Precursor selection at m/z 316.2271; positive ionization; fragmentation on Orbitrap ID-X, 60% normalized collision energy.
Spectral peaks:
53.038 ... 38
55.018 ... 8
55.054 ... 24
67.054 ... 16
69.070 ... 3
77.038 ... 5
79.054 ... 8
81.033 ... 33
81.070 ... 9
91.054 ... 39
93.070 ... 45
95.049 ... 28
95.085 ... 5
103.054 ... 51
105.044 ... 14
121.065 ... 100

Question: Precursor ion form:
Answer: [M+H]+
Question: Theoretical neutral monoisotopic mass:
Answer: 315.2198
Question: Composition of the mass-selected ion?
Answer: C20H30NO2+
Question: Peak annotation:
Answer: 121.065 C8H9O+; 103.054 C8H7+; 93.070 C7H9+; 91.054 C7H7+; 53.038 C4H5+
Question: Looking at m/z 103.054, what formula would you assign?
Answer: C8H7+
Question: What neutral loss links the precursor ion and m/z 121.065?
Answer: C12H21NO
Question: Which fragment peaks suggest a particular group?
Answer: 91.054 = benzyl/tropylium
Question: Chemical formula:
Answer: C20H29NO2
Question: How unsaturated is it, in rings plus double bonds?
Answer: 7
Question: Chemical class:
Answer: Benzenoids > Phenols > 1-hydroxy-2-unsubstituted benzenoids
Question: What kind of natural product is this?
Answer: Alkaloids > Peptide alkaloids
Question: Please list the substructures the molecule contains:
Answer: amide; phenol; benzene ring
Question: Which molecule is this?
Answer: (2E,4E)-N-[2-(4-hydroxyphenyl)ethyl]dodeca-2,4-dienamide
Question: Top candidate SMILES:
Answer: C(CC=CC=CC(=O)NCCc1ccc(O)cc1)CCCCC
